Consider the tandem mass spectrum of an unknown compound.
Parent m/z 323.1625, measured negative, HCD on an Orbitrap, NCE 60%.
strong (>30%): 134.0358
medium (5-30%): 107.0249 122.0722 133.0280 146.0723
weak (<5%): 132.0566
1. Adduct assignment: [M-H]-
2. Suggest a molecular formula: C17H20N6O
3. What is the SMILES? CCc1cc(N2CCC(n3c(=O)[nH]c4cccnc43)CC2)ncn1
